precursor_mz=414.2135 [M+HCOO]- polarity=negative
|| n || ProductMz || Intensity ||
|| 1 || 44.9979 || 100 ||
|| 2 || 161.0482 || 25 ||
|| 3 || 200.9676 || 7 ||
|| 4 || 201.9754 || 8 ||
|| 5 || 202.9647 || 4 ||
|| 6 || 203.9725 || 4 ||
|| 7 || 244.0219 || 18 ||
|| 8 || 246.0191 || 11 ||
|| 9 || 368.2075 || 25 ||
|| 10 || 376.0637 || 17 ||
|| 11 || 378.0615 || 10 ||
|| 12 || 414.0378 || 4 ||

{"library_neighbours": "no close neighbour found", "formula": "C20H27N5O2", "precursor_ion": "C21H28N5O4-", "neutral_losses": "CH2O2 (formic acid from the adduct) to 368.2075", "class": "Quinolones and derivatives", "groups": "lactam; benzene ring", "name": "cilostazol", "smiles": "O=C1CCc2cc(OCCCCc3nnnn3C3CCCCC3)ccc2N1", "instrument": "Orbitrap ID-X, MSn scans merged into one pseudo-MS2", "collision_energy": "NCE 15/20/40/60 merged"}
